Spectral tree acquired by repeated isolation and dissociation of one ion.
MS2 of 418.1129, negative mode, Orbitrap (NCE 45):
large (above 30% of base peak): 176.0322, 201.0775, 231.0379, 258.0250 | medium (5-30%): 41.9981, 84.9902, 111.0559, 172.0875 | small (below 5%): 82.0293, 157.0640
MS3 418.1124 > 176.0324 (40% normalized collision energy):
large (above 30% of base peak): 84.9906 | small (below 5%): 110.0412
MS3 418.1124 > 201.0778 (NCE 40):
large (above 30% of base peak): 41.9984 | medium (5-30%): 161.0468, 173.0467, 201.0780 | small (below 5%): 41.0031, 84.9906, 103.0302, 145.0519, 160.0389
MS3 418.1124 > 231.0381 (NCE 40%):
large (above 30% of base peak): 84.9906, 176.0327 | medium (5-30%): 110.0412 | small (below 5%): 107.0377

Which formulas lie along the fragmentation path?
C19H15F3N5O3- -(C12H10N4O2)-> C7H5F3NO-
C19H15F3N5O3- -(C9H6F3NO2)-> C10H9N4O-
Adduct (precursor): [M-H]-. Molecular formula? C19H16F3N5O3. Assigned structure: O=C(Cn1nc(-c2cccnc2)n(C2CC2)c1=O)Nc1ccc(OC(F)(F)F)cc1.
